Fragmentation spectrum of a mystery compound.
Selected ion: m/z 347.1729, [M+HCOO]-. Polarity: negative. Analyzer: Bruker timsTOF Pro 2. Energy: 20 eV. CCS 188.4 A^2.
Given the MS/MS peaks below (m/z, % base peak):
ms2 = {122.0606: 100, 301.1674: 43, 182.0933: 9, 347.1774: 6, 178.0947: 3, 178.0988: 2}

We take [M+HCOO]-, so the intact neutral weighs 347.1729 - 44.9982 = 302.1747 Da.
10 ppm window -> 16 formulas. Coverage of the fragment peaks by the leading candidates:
C9H22N10S -0.9 ppm, 100%
C16H22N4O2 +1.4 ppm, 100%
C13H23FN4O3 -2.4 ppm, 100%
C11H23ClN8 +4.2 ppm, 100%
C14H21F3N4 +9.5 ppm, 100%
Both C16H22N4O2 and C9H22N10S account for the product ions equally. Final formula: C16H22N4O2 (+1.4 ppm, RDBE 8).
Assign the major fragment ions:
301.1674 C16H21N4O2-, loss of formic acid from the adduct (CH2O2)
182.0933 C8H12N3O2-, loss of C9H11NO2
122.0606 C7H8NO-, loss of C10H15N3O3
Portions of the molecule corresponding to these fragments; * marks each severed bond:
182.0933 *NC(=O)NC1CC(=O)N(C2CC2)C1
122.0606 *C1CC(=O)N(C2CC2)C1
Assigned: 3-(1-cyclopropyl-5-oxopyrrolidin-3-yl)-1-[2-(6-methylpyridin-3-yl)ethyl]urea / C16H22N4O2 / Cc1ccc(CCNC(=O)NC2CC(=O)N(C3CC3)C2)cn1
